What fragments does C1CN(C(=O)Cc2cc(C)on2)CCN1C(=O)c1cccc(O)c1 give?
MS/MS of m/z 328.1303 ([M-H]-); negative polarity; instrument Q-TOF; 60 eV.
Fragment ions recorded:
205.0967:89; 203.0831:575; 162.0565:120; 161.0486:77; 160.0399:185; 148.0400:789; 147.0302:71; 146.0247:141; 123.0559:129; 118.0287:86; 96.0456:93; 94.0307:337; 93.0349:1000; 92.0266:336; 82.0295:207; 66.0001:66
Collision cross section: 178.0
